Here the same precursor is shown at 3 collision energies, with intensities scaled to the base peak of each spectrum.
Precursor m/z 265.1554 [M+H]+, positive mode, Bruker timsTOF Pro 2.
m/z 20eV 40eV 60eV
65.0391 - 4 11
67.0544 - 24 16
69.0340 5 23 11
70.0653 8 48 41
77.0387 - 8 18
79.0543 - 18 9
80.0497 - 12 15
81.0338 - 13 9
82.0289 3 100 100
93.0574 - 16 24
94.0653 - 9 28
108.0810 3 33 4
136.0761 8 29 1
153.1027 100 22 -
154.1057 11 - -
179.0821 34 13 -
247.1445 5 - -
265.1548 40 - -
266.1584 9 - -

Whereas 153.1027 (C8H13N2O+) is the most intense fragment under gentle conditions, 82.0289 (C4H4NO+) prevails under harsh ones.
{"fragments": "179.0821 C9H11N2O2+, 153.1027 C8H13N2O+, 136.0761 C8H10NO+, 108.0810 C7H10N+, 94.0653 C6H8N+, 93.0574 C6H7N+, 82.0289 C4H4NO+, 81.0338 C5H5O+", "formula": "C14H20N2O3", "smiles": "Cc1cc(C2CCCN2C(=O)C2CCOC2C)on1", "name": "3-methyl-5-[1-(2-methyloxolane-3-carbonyl)pyrrolidin-2-yl]-1,2-oxazole"}
